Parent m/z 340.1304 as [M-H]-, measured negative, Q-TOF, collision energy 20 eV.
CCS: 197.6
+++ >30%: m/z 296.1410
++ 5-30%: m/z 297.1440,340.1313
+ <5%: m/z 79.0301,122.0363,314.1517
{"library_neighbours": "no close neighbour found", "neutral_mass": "341.1376", "formula": "C18H19N3O4", "fragments": "296.1410 C17H18N3O2-", "smiles": "COc1ccc(C2(NC(=O)c3cnc(C(=O)O)cn3)CCCC2)cc1", "name": "5-{[1-(4-methoxyphenyl)cyclopentyl]carbamoyl}pyrazine-2-carboxylic acid"}
